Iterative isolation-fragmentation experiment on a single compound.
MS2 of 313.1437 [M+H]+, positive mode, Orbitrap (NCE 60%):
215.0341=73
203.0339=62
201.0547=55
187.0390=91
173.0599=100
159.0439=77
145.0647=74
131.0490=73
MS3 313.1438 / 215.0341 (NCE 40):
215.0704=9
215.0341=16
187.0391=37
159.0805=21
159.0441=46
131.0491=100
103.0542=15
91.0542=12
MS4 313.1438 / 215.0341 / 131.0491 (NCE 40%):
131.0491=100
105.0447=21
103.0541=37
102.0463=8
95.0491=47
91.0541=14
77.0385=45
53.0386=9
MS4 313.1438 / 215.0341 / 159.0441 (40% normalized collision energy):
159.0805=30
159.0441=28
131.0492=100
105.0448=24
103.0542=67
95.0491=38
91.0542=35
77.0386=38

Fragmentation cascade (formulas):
C19H21O4+, minus C7H14 gives C12H7O4+, minus C2O2 gives C10H7O2+
Question: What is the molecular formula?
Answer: C19H20O4
Question: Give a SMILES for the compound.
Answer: C=CC(C)(C)c1c2c(c(O)c3ccc(=O)oc13)C=CC(C)(C)O2
Question: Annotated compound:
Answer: nor-Dentatin
Question: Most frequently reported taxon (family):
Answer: Rutaceae
